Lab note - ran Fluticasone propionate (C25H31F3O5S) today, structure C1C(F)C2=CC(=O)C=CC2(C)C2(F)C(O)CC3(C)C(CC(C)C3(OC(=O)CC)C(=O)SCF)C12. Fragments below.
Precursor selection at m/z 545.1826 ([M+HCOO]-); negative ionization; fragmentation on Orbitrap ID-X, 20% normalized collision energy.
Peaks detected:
+++ (30-100%):
44.998 [CHO2-]
++ (5-30%):
64.986 [CH2FS-]	329.155	413.176 [C22H28F3O2S-]
+ (0-5%):
433.183 [C24H27F2O5-]
